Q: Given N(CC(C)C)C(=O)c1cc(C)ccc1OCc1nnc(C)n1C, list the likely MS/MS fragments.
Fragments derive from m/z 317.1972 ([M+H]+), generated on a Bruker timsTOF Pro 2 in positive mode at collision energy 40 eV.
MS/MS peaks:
110.0721: I = 100 C5H8N3+;
135.0456: I = 3 C8H7O2+;
136.0401: I = 6;
152.1195: I = 4;
216.1138: I = 2 C12H14N3O+;
218.1298: I = 2 C12H16N3O+;
244.1090: I = 7 C13H14N3O2+
CCS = 182.9
